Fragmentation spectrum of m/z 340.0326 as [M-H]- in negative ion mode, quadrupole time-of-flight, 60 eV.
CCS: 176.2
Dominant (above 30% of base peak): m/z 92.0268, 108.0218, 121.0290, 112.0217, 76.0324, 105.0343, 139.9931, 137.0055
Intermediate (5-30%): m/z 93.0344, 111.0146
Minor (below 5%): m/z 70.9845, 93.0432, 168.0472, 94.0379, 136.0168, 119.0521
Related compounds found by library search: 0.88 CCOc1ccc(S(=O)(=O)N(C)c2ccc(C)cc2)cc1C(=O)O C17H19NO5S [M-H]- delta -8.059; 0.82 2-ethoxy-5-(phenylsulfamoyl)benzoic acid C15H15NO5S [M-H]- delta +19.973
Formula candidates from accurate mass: C12H15ClF2NO4P (+1.0 ppm), C14H15NO5S2 (+2.1 ppm), C12H9F6N3S (-6.6 ppm), C10H13ClFN3O7 (-8.0 ppm); 109 CHNOPSFCl formulas within 10 ppm
What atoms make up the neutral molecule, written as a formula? C14H15NO5S2
Putative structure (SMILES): CCOc1ccc(S(=O)(=O)Nc2cscc2C)cc1C(=O)O
